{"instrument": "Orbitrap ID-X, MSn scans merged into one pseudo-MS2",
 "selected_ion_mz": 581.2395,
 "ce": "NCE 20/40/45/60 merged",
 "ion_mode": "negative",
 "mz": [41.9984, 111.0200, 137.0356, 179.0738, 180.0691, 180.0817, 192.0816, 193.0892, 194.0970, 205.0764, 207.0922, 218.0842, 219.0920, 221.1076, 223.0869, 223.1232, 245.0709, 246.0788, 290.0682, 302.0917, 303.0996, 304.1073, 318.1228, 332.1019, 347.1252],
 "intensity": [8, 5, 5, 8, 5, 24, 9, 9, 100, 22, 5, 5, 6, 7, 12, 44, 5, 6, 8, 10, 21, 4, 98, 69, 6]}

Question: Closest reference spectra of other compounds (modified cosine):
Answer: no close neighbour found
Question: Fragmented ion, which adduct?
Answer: [M-H]-
Question: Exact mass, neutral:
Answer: 582.2478
Question: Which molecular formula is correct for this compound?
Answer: C33H34N4O6
Question: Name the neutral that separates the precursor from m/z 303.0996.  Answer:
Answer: C18H18N2O
Question: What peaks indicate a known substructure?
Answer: 41.9984 = cyanate
Question: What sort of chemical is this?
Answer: Pyrroloindoles
Question: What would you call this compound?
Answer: Okaramine D
Question: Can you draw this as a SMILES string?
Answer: C1(C)(C)C=CN2C(=O)C3(O)C(OC)C4(O)c5ccccc5N5C(C)(C)C(CO)C54N3C(=O)C2=Cc2c1[nH]c1ccccc21
Question: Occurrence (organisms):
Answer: Penicillium simplicissimum
